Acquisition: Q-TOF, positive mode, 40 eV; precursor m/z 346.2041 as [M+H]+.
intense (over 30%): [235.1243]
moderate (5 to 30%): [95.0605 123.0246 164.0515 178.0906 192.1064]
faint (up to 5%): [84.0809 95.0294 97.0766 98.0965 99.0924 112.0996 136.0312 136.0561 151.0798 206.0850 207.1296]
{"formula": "C18H24FN5O", "smiles": "CCN1CCN(c2ccc(C(=O)NCc3nccn3C)cc2F)CC1"}
